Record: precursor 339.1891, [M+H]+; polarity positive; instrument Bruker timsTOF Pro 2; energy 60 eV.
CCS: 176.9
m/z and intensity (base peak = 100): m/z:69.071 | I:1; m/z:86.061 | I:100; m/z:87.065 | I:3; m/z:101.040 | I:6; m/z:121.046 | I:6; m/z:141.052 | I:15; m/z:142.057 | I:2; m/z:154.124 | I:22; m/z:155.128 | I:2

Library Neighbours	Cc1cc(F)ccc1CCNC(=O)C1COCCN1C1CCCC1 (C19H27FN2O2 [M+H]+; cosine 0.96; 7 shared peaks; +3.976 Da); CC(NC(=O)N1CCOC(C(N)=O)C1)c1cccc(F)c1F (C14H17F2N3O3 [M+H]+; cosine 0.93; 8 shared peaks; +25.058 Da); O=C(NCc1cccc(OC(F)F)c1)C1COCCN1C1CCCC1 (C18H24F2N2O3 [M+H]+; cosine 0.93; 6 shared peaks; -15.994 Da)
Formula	C18H24F2N2O2
Smiles	O=C(NCCc1c(F)cccc1F)C1COCCN1C1CCCC1
